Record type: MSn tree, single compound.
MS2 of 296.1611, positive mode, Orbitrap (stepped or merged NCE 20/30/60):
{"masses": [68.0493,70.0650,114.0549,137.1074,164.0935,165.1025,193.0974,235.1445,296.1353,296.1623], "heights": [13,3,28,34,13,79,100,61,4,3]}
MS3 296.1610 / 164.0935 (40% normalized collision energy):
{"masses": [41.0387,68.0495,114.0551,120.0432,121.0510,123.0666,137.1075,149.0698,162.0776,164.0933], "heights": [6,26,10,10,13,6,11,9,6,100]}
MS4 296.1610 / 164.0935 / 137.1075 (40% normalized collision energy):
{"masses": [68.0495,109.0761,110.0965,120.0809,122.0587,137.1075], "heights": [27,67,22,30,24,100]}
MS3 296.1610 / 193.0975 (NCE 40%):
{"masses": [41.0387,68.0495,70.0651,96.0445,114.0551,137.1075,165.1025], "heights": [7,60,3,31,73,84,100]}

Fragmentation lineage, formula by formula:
C14H22N3O4+, minus C5H10NO3 gives C9H12N2O+
C14H22N3O4+, minus C4H9NO2 gives C10H13N2O2+
- Which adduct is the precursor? [M+H]+
- Predicted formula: C14H21N3O4
- Class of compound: Amino acids, peptides, and analogues
- In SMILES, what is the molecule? CC(CC12CCCN1C(=O)C1CCCN1C2=O)OC(N)=O
